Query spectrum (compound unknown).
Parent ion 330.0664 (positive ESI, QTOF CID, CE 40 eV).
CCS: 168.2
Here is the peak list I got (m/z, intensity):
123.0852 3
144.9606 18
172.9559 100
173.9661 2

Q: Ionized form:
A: [M+H]+
Q: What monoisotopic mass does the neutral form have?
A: 329.0585
Q: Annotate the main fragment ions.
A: 172.9559 C7H3Cl2O+; 144.9606 C6H3Cl2+
Q: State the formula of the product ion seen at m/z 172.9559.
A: C7H3Cl2O+
Q: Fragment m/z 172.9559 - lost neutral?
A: C8H15NO2
Q: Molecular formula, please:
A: C15H17Cl2NO3
Q: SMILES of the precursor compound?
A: C1CC(CCC(=O)O)CN(C(=O)c2ccc(Cl)cc2Cl)C1
Q: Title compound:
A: 3-[1-(2,4-dichlorobenzoyl)piperidin-3-yl]propanoic acid
